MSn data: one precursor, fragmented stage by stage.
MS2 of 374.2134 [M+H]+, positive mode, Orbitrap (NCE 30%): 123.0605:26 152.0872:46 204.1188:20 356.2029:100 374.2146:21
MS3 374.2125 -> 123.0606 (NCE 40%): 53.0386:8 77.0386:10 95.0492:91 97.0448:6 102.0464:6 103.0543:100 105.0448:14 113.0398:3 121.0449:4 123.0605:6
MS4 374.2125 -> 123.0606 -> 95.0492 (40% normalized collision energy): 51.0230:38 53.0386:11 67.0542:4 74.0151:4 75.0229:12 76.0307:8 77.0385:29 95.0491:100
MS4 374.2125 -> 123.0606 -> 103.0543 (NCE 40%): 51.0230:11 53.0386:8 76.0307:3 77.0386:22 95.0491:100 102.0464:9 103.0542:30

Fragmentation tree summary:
C22H29FNO3+ -(C14H21NO3)-> C8H8F+ -(FH)-> C8H7+
Formula: C22H28FNO3
Smiles: Fc1ccc(CCN2CCC(C(O)c3cccc(OC)c3OC)CC2)cc1
Name: Volinanserin
